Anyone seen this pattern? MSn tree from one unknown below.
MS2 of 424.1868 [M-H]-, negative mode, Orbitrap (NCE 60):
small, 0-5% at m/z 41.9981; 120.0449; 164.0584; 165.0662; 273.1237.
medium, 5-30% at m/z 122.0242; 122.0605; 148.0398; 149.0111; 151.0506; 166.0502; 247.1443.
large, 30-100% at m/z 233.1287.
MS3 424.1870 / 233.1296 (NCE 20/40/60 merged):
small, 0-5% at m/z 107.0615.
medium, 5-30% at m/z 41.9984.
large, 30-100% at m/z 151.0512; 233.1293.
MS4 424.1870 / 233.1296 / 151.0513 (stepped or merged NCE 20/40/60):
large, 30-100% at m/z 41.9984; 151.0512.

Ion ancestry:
C23H26N3O5-, minus C10H9NO3 gives C13H17N2O2-, minus C6H10 gives C7H7N2O2-
Which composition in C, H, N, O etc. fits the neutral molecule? C23H27N3O5. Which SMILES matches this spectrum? O=C(Cn1c2c(c(=O)n(C3CCCCC3)c1=O)CCC2)Nc1ccc2c(c1)OCCO2.
